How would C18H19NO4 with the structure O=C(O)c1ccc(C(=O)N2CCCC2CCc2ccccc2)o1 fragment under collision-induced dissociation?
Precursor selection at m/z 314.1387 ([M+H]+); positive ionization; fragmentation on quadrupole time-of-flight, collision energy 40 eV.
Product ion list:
91.055 ... 38
95.013 ... 6
105.071 ... 3
115.055 ... 3
117.070 ... 23
131.086 ... 3
139.003 ... 100
156.030 ... 4
CCS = 170.4
